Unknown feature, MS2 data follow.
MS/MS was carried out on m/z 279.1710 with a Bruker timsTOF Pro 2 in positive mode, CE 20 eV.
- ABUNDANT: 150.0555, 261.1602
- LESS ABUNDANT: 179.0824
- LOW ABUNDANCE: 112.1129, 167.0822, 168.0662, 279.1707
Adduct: [M+H]+
Neutral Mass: 278.1630
Fragments: 261.1602 C15H21N2O2+, 179.0824 C9H11N2O2+, 150.0555 C8H8NO2+
Formula: C15H22N2O3
Groups: amide; alcohol; pyridine
Name: N-(2-cyclopentyl-2-hydroxyethyl)-4,6-dimethyl-2-oxo-1,2-dihydropyridine-3-carboxamide
Smiles: Cc1cc(C)c(C(=O)NCC(O)C2CCCC2)c(=O)[nH]1
